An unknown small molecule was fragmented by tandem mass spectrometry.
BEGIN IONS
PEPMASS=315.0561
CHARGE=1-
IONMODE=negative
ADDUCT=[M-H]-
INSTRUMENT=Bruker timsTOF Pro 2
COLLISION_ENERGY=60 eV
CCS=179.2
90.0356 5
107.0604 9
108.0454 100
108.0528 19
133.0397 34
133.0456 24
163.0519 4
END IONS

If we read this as [M-H]-, the neutral should be 315.0561 + 1.0073 = 316.0634 Da.
A 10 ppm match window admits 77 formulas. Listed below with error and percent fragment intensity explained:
C14H12N4O3S +1.2 ppm, 100%
C13H14ClFN2O4 +2.4 ppm, 100%
C11H13FN4O4S -2.5 ppm, 100%
C9H7F3N8O2 -3.3 ppm, 100%
C11H10F2N4O5 +4.6 ppm, 100%
NOTE: C14H12N4O3S and C9H7F3N8O2 tie on coverage -> reporting C14H12N4O3S (+1.2 ppm, RDBE 11)
Fragment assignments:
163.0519 C8H7N2O2-, loss of C6H4N2OS
133.0397 C7H5N2O-, loss of C7H6N2O2S
108.0454 C6H6NO-, loss of C8H5N3O2S
107.0604 C6H7N2-, loss of C8H4N2O3S
90.0356 C6H4N-, loss of C8H7N3O3S
For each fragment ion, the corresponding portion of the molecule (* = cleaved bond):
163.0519 *CNC(=O)c1ccc(C)[nH]c1=O
108.0454 *c1ccc(C)[nH]c1=O
Pretty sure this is Cc1ccc(C(=O)NCc2nc(-c3ccsc3)no2)c(=O)[nH]1 - formula checks out as C14H12N4O3S.
